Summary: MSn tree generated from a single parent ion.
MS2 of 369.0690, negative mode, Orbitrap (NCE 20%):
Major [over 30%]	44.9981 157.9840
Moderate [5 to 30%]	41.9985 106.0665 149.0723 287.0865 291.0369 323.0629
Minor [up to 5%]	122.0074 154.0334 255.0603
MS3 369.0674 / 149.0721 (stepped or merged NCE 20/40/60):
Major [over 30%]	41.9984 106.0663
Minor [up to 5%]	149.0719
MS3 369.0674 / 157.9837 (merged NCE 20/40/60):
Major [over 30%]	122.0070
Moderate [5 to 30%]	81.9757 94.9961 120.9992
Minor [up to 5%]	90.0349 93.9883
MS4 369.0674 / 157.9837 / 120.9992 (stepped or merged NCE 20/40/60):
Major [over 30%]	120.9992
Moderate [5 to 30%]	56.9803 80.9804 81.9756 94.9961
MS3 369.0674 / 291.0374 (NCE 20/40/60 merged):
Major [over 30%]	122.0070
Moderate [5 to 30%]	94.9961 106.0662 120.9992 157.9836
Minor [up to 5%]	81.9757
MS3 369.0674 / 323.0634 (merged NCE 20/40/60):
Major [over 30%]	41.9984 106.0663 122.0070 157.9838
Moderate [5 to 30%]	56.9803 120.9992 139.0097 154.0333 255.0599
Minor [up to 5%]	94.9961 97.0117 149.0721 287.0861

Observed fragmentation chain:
C16H18ClN2O4S-, minus C8H9ClO3S gives C8H9N2O-
C16H18ClN2O4S-, minus C10H13NO4 gives C6H5ClNS-, minus ClH2 gives C6H3NS-
C16H18ClN2O4S-, minus C2H6O3 gives C14H12ClN2OS-
C16H18ClN2O4S-, minus CH2O2 gives C15H16ClN2O2S-
1. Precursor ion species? [M+HCOO]-
2. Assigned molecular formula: C15H17ClN2O2S
3. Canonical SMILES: COC(CNC(=O)Nc1ccccc1C)c1ccc(Cl)s1
